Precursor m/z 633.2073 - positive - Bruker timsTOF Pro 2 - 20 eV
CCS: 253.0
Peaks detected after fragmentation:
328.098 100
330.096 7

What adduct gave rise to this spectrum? [2M+Na]+. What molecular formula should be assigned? C16H19NO3S. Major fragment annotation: 328.098 C16H19NNaO3S+.
